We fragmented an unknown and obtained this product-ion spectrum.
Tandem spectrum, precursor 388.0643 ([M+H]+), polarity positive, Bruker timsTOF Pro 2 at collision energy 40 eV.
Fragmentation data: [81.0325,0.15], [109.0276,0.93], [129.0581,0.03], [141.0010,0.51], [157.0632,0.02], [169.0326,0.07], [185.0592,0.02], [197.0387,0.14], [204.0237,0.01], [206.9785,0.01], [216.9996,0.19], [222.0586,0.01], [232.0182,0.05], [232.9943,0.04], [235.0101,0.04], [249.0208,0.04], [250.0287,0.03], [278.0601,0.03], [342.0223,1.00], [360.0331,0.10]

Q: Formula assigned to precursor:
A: C14H18N3O6S2+
Q: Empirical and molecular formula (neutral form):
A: C14H17N3O6S2
Q: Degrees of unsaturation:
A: 8
Q: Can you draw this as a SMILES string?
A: CCOC(=O)c1cc(NS(=O)(=O)c2ccc(S(=O)(=O)CC)cc2)[nH]n1
Q: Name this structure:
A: ethyl 5-[4-(ethanesulfonyl)benzenesulfonamido]-1H-pyrazole-3-carboxylate
